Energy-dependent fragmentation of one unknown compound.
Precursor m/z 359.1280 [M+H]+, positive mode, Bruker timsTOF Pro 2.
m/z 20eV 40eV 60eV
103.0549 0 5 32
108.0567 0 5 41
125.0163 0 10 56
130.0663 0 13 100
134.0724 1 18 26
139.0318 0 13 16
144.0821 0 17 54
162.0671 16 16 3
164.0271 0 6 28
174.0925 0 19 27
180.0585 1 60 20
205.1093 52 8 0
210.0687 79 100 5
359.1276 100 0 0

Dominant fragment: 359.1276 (C18H20ClN4O2+) at low energy, 130.0663 (C9H8N+) at high energy.
Fragments	210.0687 C11H13ClNO+, 205.1093 C10H13N4O+, 180.0585 C10H11ClN+, 174.0925 C11H12NO+, 164.0271 C9H7ClN+, 144.0821 C10H10N+, 139.0318 C8H8Cl+, 130.0663 C9H8N+
Formula	C18H19ClN4O2
Name	2-(2-chlorophenyl)-4-{[3-(1-methyl-1H-pyrazol-4-yl)-1,2-oxazol-5-yl]methyl}morpholine
Smiles	Cn1cc(-c2cc(CN3CCOC(c4ccccc4Cl)C3)on2)cn1
